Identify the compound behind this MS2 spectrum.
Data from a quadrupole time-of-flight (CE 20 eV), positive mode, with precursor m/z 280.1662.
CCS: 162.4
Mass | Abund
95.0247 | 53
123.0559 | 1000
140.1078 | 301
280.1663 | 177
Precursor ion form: [M+H]+. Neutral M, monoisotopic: 279.1583. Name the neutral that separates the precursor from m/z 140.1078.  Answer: C6H8N2O2. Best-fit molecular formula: C14H21N3O3. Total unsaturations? 6. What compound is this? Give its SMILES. CCn1cc(C(=O)N2CCCCC2CCC(=O)O)cn1.
